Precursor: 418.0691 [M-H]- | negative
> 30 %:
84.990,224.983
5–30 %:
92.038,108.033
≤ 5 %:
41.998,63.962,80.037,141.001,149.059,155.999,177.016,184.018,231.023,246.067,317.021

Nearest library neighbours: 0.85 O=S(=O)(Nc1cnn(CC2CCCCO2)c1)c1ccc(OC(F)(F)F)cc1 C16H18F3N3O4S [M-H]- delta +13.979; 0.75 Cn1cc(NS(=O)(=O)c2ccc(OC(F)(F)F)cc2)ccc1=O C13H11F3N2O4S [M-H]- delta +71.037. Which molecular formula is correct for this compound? C16H16F3N3O5S. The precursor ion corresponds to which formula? C16H15F3N3O5S-. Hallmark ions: 41.998 = cyanate. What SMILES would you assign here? CC(O)CNC(=O)c1ncc(S(=O)(=O)c2ccc(OC(F)(F)F)cc2)cc1N. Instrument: Orbitrap ID-X. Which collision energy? 60% (normalized).
